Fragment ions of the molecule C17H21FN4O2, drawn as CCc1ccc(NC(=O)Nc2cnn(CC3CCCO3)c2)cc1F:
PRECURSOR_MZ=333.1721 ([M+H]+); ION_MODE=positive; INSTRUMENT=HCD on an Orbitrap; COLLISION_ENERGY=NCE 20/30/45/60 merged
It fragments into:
(43.0179 44); (55.0542 9); (57.0335 3); (57.0699 18); (65.0385 3); (67.0541 41); (69.0446 3); (84.0556 8); (85.0647 40); (110.0349 13); (112.0556 13); (122.0349 5); (140.0871 13); (194.0926 79); (249.1151 6); (333.1726 100)
